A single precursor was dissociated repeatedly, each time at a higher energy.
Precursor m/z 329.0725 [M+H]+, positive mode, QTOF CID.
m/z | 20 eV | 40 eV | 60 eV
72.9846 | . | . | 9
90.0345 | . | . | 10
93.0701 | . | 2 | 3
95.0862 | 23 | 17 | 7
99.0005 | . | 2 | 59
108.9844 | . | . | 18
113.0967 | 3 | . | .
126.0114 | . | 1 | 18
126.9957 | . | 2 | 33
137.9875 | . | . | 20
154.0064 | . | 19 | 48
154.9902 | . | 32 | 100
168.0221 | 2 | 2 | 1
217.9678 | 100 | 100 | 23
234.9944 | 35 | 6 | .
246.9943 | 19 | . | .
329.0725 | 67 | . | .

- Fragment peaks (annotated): 246.9943 C8H8ClN2O3S+, 234.9944 C7H8ClN2O3S+, 217.9678 C7H5ClNO3S+, 154.0064 C7H5ClNO+, 126.0114 C6H5ClN+, 108.9844 C6H2Cl+, 95.0862 C7H11+, 90.0345 C6H4N+
- Identify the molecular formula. C14H17ClN2O3S
- Identity: 4-[(1R,6R)-7-azabicyclo[4.2.0]octane-7-carbonyl]-3-chlorobenzene-1-sulfonamide
- Proposed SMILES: NS(=O)(=O)c1ccc(C(=O)N2CC3CCCCC32)c(Cl)c1
